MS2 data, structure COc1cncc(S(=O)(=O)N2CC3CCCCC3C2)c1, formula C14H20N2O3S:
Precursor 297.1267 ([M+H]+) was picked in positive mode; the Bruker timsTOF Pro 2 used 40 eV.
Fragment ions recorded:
strong (>30%): 124.1125 [C8H14N+]
medium (5-30%): 82.0651 [C5H8N+] 95.0857 [C7H11+] 98.0604 109.0524 [C6H7NO+] 110.0598 [C6H8NO+] 126.0552
weak (<5%): 67.0418 [C4H5N+] 80.0496 [C5H6N+] 95.0366 [C5H5NO+] 125.0475 174.0222 [C6H8NO3S+]
CCS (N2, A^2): 171.6
